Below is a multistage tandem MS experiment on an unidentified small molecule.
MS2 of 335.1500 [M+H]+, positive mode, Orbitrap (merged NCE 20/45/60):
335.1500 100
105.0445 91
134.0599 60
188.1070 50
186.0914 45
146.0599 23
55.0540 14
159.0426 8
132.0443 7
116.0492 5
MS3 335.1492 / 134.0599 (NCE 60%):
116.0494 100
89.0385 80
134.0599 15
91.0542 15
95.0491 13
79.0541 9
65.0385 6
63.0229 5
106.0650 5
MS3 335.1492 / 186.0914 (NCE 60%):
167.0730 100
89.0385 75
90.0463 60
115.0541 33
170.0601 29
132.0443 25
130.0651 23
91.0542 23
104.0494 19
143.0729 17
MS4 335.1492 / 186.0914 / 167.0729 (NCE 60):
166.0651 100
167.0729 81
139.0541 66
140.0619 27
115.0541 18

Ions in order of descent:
C19H19N4O2+, minus C11H11N3O gives C8H8NO+
C19H19N4O2+, minus C7H7N3O gives C12H12NO+, minus H3O gives C12H9N+
1. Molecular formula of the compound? C19H18N4O2
2. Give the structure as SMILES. CC(C)C(c1nc(-c2cccnc2)no1)N1Cc2ccccc2C1=O
